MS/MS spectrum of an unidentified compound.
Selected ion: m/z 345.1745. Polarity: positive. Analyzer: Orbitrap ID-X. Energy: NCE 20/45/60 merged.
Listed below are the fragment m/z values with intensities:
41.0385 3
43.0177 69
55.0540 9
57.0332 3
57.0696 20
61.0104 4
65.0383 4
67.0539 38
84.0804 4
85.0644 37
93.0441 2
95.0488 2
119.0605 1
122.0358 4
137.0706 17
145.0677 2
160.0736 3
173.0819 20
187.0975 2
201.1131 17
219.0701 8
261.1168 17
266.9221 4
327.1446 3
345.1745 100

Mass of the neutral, [M+H]+ basis: 345.1745 - 1.0073 = 344.1672 Da
Candidates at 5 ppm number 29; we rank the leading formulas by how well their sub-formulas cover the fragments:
C18H24N4OS +0.4 ppm, 95%
C10H20N10O4 +0.9 ppm, 87%
C15H22F2N4O3 +3.6 ppm, 81%
C17H26ClFN2O2 +1.6 ppm, 80%
Checked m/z 61.0104 again - fits C2H5S+ under C18H24N4OS, nothing fits under C10H20N10O4.
Top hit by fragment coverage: C18H24N4OS [+0.4 ppm, RDBE 9]
Subformula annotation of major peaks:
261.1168 C13H17N4S+, loss of C5H8O
201.1131 C11H13N4+, loss of C7H12OS
173.0819 C9H9N4+, loss of C9H16OS
85.0644 C5H9O+, loss of C13H16N4S
67.0539 C5H7+, loss of C13H18N4OS
57.0696 C4H9+, loss of C14H16N4OS; butyl cation
43.0177 C2H3O+, loss of C16H22N4S
For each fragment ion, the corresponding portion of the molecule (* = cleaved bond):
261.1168 *n1c(-c2ccccc2)nnc1N1CCSC(C)C1
85.0644 *CC1CCCO1
This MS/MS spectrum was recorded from CC1CN(c2nnc(-c3ccccc3)n2CC2CCCO2)CCS1, which has the formula C18H24N4OS.
